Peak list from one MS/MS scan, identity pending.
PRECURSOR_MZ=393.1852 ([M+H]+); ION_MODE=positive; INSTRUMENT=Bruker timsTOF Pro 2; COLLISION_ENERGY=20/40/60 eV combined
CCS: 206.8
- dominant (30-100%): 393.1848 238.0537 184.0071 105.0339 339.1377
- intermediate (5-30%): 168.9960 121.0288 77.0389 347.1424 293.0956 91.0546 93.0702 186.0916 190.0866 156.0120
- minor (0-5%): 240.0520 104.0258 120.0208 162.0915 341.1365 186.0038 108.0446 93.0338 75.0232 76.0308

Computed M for [M+H]+: 393.1852 - 1.0073 = 392.1779
Against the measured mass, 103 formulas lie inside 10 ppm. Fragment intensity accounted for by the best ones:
C18H22F2N6O2 +1.8 ppm, 75%
C20H28N2O4S +2.4 ppm, 96%
C18H30F2N2OS2 +3.0 ppm, 71%
Fragment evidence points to C20H28N2O4S; deviation +2.4 ppm, 8 rings plus double bonds.
Peak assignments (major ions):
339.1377 C16H23N2O4S+, loss of C4H6
238.0537 C11H12NO3S+, loss of C9H17NO
184.0071 C7H6NO3S+, loss of C13H23NO
168.9960 C7H5O3S+, loss of C13H24N2O
105.0339 C7H5O+, loss of C13H24N2O3S; benzoyl
Fragment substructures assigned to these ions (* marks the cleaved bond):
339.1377 *NS(=O)(=O)c1cccc(C(=O)N2CCC3(CC(OCC)C3)C2)c1
238.0537 *C(=O)c1cccc(S(=O)(=O)NCC2CC2)c1
184.0071 *NS(=O)(=O)c1cccc(C(*)=O)c1
168.9960 *C(=O)c1cccc(S(*)(=O)=O)c1
It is N-(cyclopropylmethyl)-3-{2-ethoxy-6-azaspiro[3.4]octane-6-carbonyl}benzene-1-sulfonamide, C20H28N2O4S; SMILES string CCOC1CC2(CCN(C(=O)c3cccc(S(=O)(=O)NCC4CC4)c3)C2)C1.
